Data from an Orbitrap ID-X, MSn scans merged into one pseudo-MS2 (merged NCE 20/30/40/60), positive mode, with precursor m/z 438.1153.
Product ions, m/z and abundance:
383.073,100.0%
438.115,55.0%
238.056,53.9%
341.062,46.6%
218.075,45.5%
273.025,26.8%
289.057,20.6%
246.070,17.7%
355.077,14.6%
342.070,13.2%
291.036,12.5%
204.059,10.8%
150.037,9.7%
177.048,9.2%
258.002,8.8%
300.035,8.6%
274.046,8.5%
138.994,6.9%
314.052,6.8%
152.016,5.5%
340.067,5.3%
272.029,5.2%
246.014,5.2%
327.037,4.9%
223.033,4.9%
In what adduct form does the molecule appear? [M+H]+
Q: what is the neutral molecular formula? C22H20ClN5OS
Exam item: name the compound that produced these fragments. (+)-JQ1 PA
Structure, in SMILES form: C#CCNC(=O)CC1N=C(c2ccc(Cl)cc2)c2c(sc(C)c2C)-n2c(C)nnc21
